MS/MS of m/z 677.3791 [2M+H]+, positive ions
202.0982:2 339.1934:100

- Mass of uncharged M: 338.1855
- What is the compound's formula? C18H22N6O
- For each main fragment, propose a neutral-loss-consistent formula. 339.1934 C18H23N6O+
- Which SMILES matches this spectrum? CC(C)c1nnc2n1CCN(C(=O)Cn1ncc3ccccc31)C2C
- MS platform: Bruker timsTOF Pro 2
- Which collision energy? 40 eV
- Collision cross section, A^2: 253.1
